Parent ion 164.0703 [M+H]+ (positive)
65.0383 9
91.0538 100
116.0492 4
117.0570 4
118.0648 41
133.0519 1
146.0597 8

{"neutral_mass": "163.0633", "formula": "C9H9NO2", "fragments": "146.0597 C9H8NO+; 118.0648 C8H8N+; 117.0570 C8H7N+; 116.0492 C8H6N+; 91.0538 C7H7+", "smiles": "O=C(O)c1cccc2c1NCC2", "instrument": "Orbitrap ID-X", "collision_energy": "NCE 60"}
